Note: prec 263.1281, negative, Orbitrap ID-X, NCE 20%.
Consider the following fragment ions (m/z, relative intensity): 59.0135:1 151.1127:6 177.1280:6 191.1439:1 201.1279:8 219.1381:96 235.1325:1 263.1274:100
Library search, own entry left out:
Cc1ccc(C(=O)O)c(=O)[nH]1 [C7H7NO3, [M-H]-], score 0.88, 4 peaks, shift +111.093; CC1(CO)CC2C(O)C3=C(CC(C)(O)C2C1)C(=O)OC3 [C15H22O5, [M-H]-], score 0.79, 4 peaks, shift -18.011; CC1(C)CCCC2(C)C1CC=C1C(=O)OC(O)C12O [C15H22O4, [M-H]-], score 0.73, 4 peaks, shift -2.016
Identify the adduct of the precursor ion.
[M-H]-
Molecular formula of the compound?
C15H20O4
PRECURSOR_FORMULA:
C15H19O4-
What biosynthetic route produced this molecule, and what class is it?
Terpenoids / Sesquiterpenoids / Germacrane sesquiterpenoids
Structural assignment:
CC1=C2CC3OC3(C)CCC3OC3(C)CC2OC1=O
In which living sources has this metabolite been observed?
Vepris unifoliolata, Smyrnium olusatrum
